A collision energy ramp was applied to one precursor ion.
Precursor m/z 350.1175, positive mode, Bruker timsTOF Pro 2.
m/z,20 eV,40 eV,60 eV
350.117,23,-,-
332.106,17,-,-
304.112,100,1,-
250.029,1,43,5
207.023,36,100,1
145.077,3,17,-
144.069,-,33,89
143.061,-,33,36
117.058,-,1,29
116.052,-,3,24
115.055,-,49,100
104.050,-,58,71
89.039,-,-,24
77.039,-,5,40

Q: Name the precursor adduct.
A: [M+H]+
Q: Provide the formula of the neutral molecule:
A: C16H19N3O4S
Q: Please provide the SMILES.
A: CC1(C(=O)O)CCCC1NS(=O)(=O)c1cnn(-c2ccccc2)c1
